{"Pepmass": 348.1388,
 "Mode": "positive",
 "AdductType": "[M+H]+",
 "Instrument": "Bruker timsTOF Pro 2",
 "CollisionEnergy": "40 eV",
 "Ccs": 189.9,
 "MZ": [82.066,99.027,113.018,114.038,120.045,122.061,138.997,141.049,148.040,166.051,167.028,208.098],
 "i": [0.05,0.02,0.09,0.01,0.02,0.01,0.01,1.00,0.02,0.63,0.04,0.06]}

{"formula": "C17H21N3O3S", "smiles": "c1(C)[nH]c(C(=O)Nc2nc(C3CC3)cs2)c(C)c1C(=O)OC(C)C"}
